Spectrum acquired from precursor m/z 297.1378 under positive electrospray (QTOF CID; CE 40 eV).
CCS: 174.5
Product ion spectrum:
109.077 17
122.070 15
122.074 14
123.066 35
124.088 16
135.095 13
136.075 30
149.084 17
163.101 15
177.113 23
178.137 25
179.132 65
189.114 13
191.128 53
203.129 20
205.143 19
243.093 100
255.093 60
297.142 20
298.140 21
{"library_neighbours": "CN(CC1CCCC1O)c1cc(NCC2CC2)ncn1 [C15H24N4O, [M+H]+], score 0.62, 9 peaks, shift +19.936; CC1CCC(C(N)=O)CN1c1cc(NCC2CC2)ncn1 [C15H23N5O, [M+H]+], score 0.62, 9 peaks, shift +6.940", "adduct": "[M+H]+", "formula": "C13H20N4O2S", "fragments": "205.143 C11H17N4+, 203.129 C11H15N4+, 191.128 C10H15N4+, 177.113 C9H13N4+, 123.066 C5H7N4+", "smiles": "CC1CN(c2cc(NCC3CC3)ncn2)CCS1(=O)=O"}
